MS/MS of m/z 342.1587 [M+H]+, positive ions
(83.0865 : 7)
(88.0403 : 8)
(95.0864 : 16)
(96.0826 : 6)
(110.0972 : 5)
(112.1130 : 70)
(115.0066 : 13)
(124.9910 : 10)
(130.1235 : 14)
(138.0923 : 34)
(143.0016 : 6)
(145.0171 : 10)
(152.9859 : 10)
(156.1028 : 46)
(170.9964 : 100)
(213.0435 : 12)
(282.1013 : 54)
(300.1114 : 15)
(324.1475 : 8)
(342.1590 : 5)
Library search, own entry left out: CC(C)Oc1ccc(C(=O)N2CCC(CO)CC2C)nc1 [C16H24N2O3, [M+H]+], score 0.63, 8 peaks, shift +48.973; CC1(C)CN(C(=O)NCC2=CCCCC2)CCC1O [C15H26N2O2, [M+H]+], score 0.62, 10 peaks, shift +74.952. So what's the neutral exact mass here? 341.1506. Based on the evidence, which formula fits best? C16H24ClN3O3. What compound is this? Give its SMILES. CC(C)Oc1ncc(Cl)cc1NC(=O)N1CCCC(C)(O)CC1. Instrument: Bruker timsTOF Pro 2. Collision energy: 20/40/60 eV combined. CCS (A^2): 182.0.
